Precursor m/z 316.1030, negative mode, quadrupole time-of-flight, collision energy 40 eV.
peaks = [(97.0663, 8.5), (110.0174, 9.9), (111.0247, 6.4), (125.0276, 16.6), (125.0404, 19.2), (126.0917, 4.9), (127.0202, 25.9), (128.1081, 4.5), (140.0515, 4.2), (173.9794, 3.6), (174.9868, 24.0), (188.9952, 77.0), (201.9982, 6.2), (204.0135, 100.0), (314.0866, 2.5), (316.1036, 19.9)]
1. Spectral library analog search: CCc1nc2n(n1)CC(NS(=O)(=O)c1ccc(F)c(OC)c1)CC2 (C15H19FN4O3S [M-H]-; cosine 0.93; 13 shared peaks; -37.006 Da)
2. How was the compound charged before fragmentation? [M-H]-
3. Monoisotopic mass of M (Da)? 317.1097
4. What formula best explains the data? C14H20FNO4S
5. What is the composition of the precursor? C14H19FNO4S-
6. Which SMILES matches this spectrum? COc1cc(S(=O)(=O)NCC2CCCCC2O)ccc1F
